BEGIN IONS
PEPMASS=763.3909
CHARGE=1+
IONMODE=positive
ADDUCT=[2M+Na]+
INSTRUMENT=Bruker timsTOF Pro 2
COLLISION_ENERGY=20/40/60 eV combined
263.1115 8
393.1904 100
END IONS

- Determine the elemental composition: C20H26N4O3
- Output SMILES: CCOC(=O)NCCC(=O)Nc1c(C)cnn1C1CCCc2ccccc21
- What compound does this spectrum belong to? ethyl N-(2-{[4-methyl-1-(1,2,3,4-tetrahydronaphthalen-1-yl)-1H-pyrazol-5-yl]carbamoyl}ethyl)carbamate
